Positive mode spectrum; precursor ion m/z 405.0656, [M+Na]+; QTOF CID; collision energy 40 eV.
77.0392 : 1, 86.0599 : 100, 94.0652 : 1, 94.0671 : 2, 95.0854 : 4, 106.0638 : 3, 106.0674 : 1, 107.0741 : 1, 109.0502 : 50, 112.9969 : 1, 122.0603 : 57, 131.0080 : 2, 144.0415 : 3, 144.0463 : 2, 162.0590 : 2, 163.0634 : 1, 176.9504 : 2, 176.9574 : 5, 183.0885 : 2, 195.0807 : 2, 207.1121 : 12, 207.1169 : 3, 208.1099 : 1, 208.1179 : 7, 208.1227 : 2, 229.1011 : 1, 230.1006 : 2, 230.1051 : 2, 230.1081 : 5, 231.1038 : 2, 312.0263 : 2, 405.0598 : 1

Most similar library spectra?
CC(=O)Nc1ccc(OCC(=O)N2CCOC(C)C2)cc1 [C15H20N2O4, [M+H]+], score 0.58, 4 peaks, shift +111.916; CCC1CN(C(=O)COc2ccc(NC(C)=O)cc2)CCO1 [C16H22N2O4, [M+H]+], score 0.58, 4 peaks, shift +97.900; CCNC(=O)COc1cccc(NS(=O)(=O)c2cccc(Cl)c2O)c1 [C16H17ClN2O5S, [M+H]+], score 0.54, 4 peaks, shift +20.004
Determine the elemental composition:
C17H19ClN2O4S
Annotate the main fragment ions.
207.1121 C11H15N2O2+; 122.0603 C7H8NO+; 86.0599 C4H8NO+
Any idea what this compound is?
N-ethyl-2-[4-(N-methyl-4-chlorobenzenesulfonamido)phenoxy]acetamide
Give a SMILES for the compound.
CCNC(=O)COc1ccc(N(C)S(=O)(=O)c2ccc(Cl)cc2)cc1
